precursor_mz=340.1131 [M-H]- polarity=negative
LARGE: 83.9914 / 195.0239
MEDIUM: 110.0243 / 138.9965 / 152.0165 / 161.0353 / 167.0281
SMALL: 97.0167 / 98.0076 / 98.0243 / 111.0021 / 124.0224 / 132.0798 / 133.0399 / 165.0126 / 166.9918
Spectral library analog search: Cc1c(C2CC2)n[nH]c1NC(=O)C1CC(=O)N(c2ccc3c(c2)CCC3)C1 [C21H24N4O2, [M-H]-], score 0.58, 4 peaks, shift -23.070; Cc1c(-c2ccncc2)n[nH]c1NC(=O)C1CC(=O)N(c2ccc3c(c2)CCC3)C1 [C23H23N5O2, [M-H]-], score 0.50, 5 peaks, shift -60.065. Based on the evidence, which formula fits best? C18H19N3O2S. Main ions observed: 167.0281 C7H7N2OS-, 152.0165 C7H6NOS-, 138.9965 C5H3N2OS-, 110.0243 C5H4NO2-, 83.9914 C3H2NS-. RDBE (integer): 11. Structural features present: amide, lactam, benzene ring, thiazole. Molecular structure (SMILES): O=C(NCc1nccs1)C1CC(=O)N(c2ccc3c(c2)CCC3)C1. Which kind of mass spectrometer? Bruker timsTOF Pro 2. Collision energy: 40 eV. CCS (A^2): 200.3.
